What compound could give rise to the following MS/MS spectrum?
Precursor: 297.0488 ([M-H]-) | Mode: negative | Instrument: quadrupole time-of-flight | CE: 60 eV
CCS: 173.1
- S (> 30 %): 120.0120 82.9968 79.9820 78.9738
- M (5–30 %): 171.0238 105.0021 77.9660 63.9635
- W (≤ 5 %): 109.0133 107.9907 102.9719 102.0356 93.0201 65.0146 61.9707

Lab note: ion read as [M-H]-, so M = 297.0488 + 1.0073 = 298.0561 Da.
10 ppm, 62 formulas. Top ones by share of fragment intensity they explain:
C11H14N4O2S2 +0.9 ppm, 100%
C8H15FN4O3S2 -3.0 ppm, 100%
C8H12F2N4O4S +4.5 ppm, 100%
Equal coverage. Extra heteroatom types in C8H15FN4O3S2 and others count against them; C11H14N4O2S2 stands (+0.9 ppm, RDBE 7).
Identify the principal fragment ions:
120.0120 C3H6NO2S-, loss of C8H7N3S
105.0021 C3H5O2S-, loss of C8H8N4S
93.0201 C3HN4-, loss of C8H12O2S2
82.9968 C4H3S-, loss of C7H10N4O2S
79.9820 H2NO2S-, loss of C11H11N3S
78.9738 HNO2S-, loss of C11H12N3S
77.9660 NO2S-, loss of C11H13N3S
63.9635 O2S-, loss of C11H13N4S
61.9707 NOS-, loss of C11H13N3OS
Structure: O=S(=O)(NCc1cn(Cc2cccs2)nn1)C1CC1 (C11H14N4O2S2).
